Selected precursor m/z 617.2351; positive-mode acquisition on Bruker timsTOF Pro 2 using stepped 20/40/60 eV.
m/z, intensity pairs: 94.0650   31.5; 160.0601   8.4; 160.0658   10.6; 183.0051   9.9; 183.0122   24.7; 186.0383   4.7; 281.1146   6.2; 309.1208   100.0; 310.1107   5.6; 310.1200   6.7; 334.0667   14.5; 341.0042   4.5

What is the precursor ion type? [2M+H]+. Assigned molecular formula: C14H12N8O. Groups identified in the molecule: benzene ring. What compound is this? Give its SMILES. c1cc2[nH]nnc2cc1-c1noc(C2CCCc3[nH]nnc32)n1. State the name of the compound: 5-[5-(4,5,6,7-tetrahydro-1H-1,2,3-benzotriazol-4-yl)-1,2,4-oxadiazol-3-yl]-1H-1,2,3-benzotriazole.
